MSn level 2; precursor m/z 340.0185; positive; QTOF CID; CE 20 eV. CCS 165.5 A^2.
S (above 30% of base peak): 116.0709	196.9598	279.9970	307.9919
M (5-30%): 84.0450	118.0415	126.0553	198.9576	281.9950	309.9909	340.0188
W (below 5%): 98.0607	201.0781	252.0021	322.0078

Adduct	[M+H]+
Formula	C14H14BrNO4
Smiles	COC(=O)C1(NC(=O)C2COc3ccc(Br)cc32)CC1
